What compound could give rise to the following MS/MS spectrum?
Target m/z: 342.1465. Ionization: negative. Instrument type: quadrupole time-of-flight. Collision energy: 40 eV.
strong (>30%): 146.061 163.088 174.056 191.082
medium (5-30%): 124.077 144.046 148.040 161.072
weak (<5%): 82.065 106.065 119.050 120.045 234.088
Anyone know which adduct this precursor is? [M-H]-
Which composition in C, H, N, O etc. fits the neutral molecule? C18H21N3O4
Suggested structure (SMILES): C1(=O)COc2ccc(C(C)NC(=O)NC(C)c3ccc(C)o3)cc2N1
